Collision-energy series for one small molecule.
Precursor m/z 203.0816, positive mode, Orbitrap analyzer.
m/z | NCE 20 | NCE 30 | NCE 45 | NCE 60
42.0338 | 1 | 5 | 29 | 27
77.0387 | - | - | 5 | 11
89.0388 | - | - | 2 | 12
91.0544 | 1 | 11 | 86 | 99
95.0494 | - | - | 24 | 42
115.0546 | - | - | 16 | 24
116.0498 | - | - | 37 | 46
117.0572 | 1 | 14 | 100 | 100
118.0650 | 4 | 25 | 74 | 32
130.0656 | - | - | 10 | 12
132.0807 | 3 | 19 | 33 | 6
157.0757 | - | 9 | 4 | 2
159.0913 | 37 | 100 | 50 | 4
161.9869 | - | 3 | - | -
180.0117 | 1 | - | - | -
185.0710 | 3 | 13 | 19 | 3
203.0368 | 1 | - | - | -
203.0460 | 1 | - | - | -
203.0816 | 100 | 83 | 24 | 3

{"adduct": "[M+H]+", "formula": "C11H10N2O2", "smiles": "Cn1ncc(C(=O)O)c1-c1ccccc1", "name": "1-Methyl-5-phenyl-1H-pyrazole-4-carboxylic acid"}
